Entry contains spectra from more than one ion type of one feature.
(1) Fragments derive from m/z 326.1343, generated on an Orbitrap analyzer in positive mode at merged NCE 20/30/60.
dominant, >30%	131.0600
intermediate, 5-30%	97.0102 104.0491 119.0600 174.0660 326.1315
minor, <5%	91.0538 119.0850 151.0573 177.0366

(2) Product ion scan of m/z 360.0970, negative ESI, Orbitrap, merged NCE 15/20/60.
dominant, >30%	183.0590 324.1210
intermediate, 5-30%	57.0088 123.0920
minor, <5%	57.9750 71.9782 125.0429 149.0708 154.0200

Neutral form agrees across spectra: 325.1270 from 326.1343 as [M+H]+, 325.1276 from 360.0970 as [M+Cl]-.
- Which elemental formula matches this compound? C15H23N3OS2
- Fragment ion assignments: from the [M+H]+ precursor, 97.0102 C5H5S+
- Top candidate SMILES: CCc1c(C(=O)NNC(=S)NC2CCCCC2)csc1C
- Putative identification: N-cyclohexyl-2-[(4-ethyl-5-methyl-3-thienyl)carbonyl]hydrazinecarbothioamide
